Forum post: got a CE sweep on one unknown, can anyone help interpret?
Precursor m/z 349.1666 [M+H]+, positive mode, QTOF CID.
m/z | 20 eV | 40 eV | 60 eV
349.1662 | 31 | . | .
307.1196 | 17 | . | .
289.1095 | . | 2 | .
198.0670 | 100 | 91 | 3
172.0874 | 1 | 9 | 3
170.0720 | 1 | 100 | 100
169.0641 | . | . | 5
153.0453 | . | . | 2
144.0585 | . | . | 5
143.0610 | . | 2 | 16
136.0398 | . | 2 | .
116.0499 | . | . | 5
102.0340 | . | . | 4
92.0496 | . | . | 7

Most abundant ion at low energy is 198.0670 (C11H8N3O+); at high energy it is 170.0720 (C10H8N3+).
{"fragments": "307.1196 C17H15N4O2+, 198.0670 C11H8N3O+, 170.0720 C10H8N3+", "formula": "C20H20N4O2", "smiles": "CC(C)Oc1cccc(NC(=O)c2cccc(Nc3ncccn3)c2)c1", "name": "N-[3-(propan-2-yloxy)phenyl]-3-[(pyrimidin-2-yl)amino]benzamide"}
